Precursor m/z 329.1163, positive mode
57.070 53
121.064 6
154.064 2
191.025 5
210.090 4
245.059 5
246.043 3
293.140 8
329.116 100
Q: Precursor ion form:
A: [M+H]+
Q: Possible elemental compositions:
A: C17H17ClN4O (-0.2 ppm), C17H16F4O2 (+1.2 ppm), C13H18FN4O3P (-3.1 ppm), C12H17ClF4N4 (+3.8 ppm), C7H17F5N6OS (-4.4 ppm); 33 CHNOPSFCl formulas within 5 ppm
Q: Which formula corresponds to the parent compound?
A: C17H17ClN4O
Q: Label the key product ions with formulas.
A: 293.140 C17H17N4O+, 245.059 C12H10ClN4+, 57.070 C4H9+
Q: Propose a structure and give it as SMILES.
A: CC(C)(C)C(=O)Nc1cc2nn(-c3ccccc3)nc2cc1Cl
Q: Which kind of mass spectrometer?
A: Orbitrap ID-X
Q: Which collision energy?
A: NCE 20/45/60 merged
